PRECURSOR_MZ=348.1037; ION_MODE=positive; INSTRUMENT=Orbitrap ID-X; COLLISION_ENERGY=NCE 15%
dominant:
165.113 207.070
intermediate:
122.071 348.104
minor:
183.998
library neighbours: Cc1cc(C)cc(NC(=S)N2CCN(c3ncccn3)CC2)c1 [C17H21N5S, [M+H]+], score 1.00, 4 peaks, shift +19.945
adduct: [M+H]+
neutral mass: 347.0971
formula: C16H18ClN5S
fragments: 207.070 C9H11N4S+; 165.113 C8H13N4+; 122.071 C6H8N3+
smiles: Cc1cc(Cl)ccc1NC(=S)N1CCN(c2ncccn2)CC1
